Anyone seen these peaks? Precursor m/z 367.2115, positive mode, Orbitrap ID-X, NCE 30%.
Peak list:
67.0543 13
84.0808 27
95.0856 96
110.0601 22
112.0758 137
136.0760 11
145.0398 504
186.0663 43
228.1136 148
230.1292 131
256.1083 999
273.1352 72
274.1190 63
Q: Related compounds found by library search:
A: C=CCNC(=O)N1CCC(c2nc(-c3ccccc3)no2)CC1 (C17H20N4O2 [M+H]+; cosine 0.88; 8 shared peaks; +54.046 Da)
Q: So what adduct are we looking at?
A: [M+H]+
Q: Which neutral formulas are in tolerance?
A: C16H26F4N4O (-0.1 ppm), C15H31ClN4O4 (+2.3 ppm), C21H26N4O2 (-3.7 ppm); 22 CHNOPSFCl formulas within 5 ppm
Q: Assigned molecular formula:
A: C21H26N4O2
Q: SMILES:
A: O=C(NCCC1=CCCC1)N1CCC(c2nc(-c3ccccc3)no2)CC1
